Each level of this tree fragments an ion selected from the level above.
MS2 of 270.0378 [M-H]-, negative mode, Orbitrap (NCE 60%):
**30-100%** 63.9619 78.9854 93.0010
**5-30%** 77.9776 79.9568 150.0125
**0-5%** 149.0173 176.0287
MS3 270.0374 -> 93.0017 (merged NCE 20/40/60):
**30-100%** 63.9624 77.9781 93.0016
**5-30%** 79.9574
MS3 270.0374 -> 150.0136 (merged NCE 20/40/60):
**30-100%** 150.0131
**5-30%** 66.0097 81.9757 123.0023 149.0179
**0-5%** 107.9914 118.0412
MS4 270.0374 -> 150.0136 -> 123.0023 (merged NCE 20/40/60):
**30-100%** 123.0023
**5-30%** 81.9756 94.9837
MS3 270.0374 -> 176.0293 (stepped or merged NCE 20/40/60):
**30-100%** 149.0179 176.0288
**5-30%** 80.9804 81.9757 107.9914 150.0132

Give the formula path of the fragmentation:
C10H12N3O2S2- -(C8H7N3S)-> C2H5O2S-
C10H12N3O2S2- -(C4H8O2S)-> C6H4N3S- -(CHN)-> C5H3N2S-
C10H12N3O2S2- -(C2H6O2S)-> C8H6N3S-
formula	C10H13N3O2S2
smiles	CC(CS(C)(=O)=O)Nc1ncnc2ccsc12
